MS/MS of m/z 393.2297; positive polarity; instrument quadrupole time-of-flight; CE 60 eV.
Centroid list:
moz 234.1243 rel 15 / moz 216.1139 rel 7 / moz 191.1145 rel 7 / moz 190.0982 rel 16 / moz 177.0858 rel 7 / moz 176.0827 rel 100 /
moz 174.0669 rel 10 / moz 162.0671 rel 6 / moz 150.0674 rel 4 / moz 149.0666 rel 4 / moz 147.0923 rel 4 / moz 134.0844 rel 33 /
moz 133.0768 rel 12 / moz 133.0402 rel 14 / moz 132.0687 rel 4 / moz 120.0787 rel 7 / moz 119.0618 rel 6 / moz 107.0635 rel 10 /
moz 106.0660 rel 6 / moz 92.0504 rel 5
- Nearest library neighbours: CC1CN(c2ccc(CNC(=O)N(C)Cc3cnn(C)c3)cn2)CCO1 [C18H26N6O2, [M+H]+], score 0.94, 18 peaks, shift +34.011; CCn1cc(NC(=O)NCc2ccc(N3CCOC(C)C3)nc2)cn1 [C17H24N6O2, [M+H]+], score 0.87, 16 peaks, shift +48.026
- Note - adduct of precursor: [M+H]+
- What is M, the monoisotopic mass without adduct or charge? 392.2212
- What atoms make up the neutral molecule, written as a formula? C23H28N4O2
- Translate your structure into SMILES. c1cc(N2CCOC(C)C2)ncc1CNC(=O)N1CC=C(c2ccccc2)CC1
